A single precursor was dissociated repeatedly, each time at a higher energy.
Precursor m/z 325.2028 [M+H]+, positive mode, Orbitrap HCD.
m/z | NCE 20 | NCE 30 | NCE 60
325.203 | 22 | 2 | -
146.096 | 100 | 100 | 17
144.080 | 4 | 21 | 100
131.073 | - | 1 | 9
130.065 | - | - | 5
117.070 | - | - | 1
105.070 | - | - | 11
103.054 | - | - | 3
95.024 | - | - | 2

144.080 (C10H10N+) becomes the base peak at high energy, while 146.096 (C10H12N+) holds that role at low energy.
1. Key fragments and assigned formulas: 146.096 C10H12N+; 144.080 C10H10N+; 105.070 C8H9+
2. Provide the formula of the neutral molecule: C19H24N4O
3. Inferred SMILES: CN1Cc2ccccc2C(NC(=O)c2ccnn2C2CCCC2)C1
